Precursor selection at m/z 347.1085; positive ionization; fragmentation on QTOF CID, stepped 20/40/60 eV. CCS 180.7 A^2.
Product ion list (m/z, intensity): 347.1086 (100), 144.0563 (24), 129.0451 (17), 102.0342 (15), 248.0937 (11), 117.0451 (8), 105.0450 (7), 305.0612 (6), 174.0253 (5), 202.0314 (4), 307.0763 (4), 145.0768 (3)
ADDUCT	[M+H]+
PRECURSOR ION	C18H15N6S+
FRAGMENTS	307.0763 C15H11N6S+, 305.0612 C15H9N6S+, 202.0314 C9H6N4S+, 129.0451 C8H5N2+
FORMULA	C18H14N6S
GROUPS	benzene ring; pyridine
SMILES	c1cncc(-c2nnc(Sc3cnc4ccccc4n3)n2C2CC2)c1
